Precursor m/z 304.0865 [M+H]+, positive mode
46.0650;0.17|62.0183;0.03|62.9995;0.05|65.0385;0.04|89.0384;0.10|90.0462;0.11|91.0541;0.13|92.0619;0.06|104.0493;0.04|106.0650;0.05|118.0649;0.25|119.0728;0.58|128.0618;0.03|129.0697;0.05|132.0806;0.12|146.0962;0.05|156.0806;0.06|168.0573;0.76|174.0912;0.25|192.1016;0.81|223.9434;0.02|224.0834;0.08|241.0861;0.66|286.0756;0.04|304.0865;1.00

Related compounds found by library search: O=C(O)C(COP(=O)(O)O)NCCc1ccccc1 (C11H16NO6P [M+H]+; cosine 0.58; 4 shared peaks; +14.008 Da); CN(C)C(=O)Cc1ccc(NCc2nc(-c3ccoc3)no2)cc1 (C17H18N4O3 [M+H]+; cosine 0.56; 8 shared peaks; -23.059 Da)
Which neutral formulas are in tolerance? C14H19Cl2NO2 (-0.2 ppm), C7H12F3N5O5 (+0.6 ppm), C21H9N3 (-1.4 ppm), C7H19Cl2N7S (-2.5 ppm); 24 CHNOPSFCl formulas within 5 ppm
Give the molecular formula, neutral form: C14H19Cl2NO2
Precursor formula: C14H20Cl2NO2+
Hallmark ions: 91.0541 = benzyl/tropylium
Total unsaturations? 5
Class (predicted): Organonitrogen compounds / Nitrogen mustard compounds
SMILES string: O=C(O)CCCc1ccc(N(CCCl)CCCl)cc1
Compound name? chlorambucil
Which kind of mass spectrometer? Orbitrap ID-X, MSn scans merged into one pseudo-MS2
Energy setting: NCE 20/30/40/60 merged
